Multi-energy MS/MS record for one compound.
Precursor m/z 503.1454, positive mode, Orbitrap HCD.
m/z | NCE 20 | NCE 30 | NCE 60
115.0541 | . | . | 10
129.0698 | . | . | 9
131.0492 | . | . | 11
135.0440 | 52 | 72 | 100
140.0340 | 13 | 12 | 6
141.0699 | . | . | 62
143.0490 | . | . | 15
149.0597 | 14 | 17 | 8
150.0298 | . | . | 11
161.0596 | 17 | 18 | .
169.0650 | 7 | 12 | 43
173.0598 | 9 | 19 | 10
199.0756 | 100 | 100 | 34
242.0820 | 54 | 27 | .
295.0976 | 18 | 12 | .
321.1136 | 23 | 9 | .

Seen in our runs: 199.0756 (C13H11O2+) tops the low-energy scan, 135.0440 (C8H7O2+) tops the high-energy scan.
adduct	[M+H-H2O]+
fragments	321.1136 C20H17O4+; 295.0976 C18H15O4+; 242.0820 C14H12NO3+; 199.0756 C13H11O2+; 173.0598 C11H9O2+; 169.0650 C12H9O+; 161.0596 C10H9O2+; 149.0597 C9H9O2+
formula	C27H24N2O9
class	Organoheterocyclic compounds / Benzodioxoles
smiles	C1CC(C(O)(c2ccc3c(c2)OCO3)c2ccc3c(c2)OCO3)CCN1C(=O)Oc1ccc([N+](=O)[O-])cc1
